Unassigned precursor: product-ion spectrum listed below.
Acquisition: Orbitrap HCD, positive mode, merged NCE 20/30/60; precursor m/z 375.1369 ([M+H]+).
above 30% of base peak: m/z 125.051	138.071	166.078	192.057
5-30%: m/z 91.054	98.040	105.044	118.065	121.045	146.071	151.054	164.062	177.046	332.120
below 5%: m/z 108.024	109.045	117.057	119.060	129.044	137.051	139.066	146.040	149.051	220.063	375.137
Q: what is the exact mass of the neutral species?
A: 374.1303
Q: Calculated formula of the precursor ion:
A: C17H17F2N6O2+
Q: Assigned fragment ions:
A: 138.071 C8H9FN+; 125.051 C6H6FN2+; 118.065 C8H8N+
Q: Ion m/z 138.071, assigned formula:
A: C8H9FN+
Q: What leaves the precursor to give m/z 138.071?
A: C9H8FN5O2
Q: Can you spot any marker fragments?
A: 109.045 = fluorobenzyl, 91.054 = benzyl/tropylium
Q: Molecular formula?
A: C17H16F2N6O2
Q: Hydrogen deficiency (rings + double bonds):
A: 12
Q: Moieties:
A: alcohol; urea; benzene ring; aryl fluoride
Q: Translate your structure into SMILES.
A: Cc1nnnn1-c1cc(NC(=O)NCC(O)c2ccc(F)cc2)ccc1F
